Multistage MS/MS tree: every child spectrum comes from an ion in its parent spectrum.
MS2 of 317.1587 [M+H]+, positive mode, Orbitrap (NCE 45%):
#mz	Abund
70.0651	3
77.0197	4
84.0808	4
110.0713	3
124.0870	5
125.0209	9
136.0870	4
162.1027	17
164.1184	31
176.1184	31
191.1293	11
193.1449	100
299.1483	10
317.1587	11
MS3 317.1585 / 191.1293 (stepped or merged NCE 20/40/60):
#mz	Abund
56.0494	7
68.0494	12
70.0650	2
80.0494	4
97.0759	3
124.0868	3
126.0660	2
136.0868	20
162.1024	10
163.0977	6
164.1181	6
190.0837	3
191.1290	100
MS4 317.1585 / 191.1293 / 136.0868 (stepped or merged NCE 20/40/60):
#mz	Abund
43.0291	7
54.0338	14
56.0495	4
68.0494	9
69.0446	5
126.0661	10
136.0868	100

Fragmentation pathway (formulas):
C14H20F3N4O+, minus C4H5F3O gives C10H15N4+, minus C3H5N gives C7H10N3+
{"formula": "C14H19F3N4O", "smiles": "O=C(CCC(F)(F)F)N1CCCC(c2n[nH]c(C3CC3)n2)C1"}
